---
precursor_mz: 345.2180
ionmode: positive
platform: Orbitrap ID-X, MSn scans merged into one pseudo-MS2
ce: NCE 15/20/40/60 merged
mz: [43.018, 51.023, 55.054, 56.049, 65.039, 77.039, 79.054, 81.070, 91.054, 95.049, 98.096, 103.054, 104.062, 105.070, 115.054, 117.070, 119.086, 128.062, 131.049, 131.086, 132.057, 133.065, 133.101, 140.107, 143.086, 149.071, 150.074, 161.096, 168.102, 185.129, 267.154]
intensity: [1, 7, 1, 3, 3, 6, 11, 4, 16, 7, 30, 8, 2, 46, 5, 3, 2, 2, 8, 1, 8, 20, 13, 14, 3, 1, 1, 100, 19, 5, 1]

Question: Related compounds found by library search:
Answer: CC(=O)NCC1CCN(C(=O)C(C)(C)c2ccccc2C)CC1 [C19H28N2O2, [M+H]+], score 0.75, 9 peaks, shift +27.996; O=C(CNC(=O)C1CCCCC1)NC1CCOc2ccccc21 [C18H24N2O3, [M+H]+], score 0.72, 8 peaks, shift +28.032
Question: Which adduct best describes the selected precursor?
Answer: [M+H]+
Question: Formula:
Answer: C20H28N2O3
Question: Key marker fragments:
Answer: 91.054 = benzyl/tropylium
Question: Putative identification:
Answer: 1-acetamido-N-(8-ethyl-3,4-dihydro-2H-1-benzopyran-4-yl)cyclohexane-1-carboxamide
Question: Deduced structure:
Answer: CCc1cccc2c1OCCC2NC(=O)C1(NC(C)=O)CCCCC1
